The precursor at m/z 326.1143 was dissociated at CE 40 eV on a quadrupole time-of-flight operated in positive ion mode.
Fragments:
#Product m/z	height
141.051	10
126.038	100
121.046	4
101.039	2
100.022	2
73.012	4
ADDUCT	[M+H]+
FORMULA	C15H17F2N3OS
FRAGMENTS	141.051 C8H7F2+
RDBE	8
GROUPS	urea, benzene ring, thiazole, aryl fluoride
SMILES	Cc1csc(C(C)NC(=O)NC(C)c2ccc(F)cc2F)n1
NAME	1-[1-(2,4-difluorophenyl)ethyl]-3-[1-(4-methyl-1,3-thiazol-2-yl)ethyl]urea
